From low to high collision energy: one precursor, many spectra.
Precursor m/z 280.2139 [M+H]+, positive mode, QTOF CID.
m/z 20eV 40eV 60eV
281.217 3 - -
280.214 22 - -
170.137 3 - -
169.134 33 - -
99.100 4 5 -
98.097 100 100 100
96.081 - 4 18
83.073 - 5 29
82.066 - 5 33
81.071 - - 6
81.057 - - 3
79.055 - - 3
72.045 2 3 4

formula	C14H25N5O
smiles	CC(C)c1nncn1CCNC(=O)C1NCCC1(C)C
